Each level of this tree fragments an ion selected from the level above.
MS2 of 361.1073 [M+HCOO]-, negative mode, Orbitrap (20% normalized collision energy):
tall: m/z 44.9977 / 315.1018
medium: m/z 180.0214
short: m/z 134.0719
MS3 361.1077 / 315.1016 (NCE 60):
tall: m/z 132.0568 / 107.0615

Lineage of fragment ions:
C17H18ClN4O3-, minus CH2O2 gives C16H16ClN4O-
Question: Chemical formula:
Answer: C16H17ClN4O
Question: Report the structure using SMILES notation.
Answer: CC(NC(=O)N1CCc2nccnc2C1)c1cccc(Cl)c1
